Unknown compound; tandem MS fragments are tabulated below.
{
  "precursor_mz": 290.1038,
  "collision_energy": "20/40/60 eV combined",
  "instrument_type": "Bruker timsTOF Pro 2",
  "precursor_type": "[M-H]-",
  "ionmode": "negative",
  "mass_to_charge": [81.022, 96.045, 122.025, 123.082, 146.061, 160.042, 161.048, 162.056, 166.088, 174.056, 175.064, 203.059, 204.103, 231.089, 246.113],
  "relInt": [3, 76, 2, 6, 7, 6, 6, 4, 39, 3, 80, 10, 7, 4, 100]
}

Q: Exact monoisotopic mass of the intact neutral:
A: 291.1107
Q: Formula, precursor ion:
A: C15H16NO5-
Q: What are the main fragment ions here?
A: 246.113 C14H16NO3-, 203.059 C11H9NO3-, 175.064 C10H9NO2-, 166.088 C9H12NO2-, 96.045 C5H6NO-
Q: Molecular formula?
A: C15H17NO5
Q: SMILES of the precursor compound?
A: Cc1oc(C(C)C)cc1C(=O)NCc1ccc(C(=O)O)o1
